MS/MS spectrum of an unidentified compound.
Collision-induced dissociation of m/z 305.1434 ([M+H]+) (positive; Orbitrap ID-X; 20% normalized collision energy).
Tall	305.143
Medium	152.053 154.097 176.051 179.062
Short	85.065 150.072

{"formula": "C15H20N4OS", "smiles": "c12sc(CN(C)c3cc(C)nc(OC)n3)nc1CCCC2"}
